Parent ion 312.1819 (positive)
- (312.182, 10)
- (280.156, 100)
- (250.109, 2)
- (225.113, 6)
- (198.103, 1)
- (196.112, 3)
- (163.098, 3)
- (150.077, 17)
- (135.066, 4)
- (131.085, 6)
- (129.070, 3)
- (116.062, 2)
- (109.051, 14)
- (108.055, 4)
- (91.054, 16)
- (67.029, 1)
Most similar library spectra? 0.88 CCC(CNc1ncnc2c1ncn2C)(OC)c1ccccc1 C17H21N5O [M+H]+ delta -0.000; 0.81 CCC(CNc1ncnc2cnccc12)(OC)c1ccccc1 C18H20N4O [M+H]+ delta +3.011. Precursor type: [M+H]+. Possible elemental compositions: C17H21N5O (0.0 ppm), C9H23ClFN9 (-0.9 ppm), C14H30FNOS2 (-2.1 ppm), C9H25N7O3S (+2.1 ppm), C16H25NO5 (+4.3 ppm); 9 CHNOPSFCl formulas within 5 ppm. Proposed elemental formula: C17H21N5O. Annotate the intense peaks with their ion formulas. 280.156 C16H18N5+, 150.077 C6H8N5+, 135.066 C6H7N4+, 131.085 C10H11+, 91.054 C7H7+. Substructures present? methoxy, benzene ring, pyrimidine. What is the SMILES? n1c(C)cc(NCC(CC)(OC)c2ccccc2)n2ncnc12. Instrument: Orbitrap ID-X. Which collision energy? stepped or merged NCE 20/30/60.
